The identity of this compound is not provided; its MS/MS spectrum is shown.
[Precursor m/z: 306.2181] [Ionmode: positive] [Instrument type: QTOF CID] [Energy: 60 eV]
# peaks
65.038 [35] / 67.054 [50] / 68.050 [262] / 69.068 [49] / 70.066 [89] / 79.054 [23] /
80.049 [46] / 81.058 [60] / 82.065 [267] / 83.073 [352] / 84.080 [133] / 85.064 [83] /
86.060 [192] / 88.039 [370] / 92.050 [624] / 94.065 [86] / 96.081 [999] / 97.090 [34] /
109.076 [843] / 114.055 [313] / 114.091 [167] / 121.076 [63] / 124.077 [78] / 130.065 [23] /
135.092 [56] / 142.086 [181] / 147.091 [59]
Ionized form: [M+H]+
Formula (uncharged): C17H27N3O2
Structure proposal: Cc1cccc(NC2CCN(CC(=O)OC(C)(C)C)CC2)n1
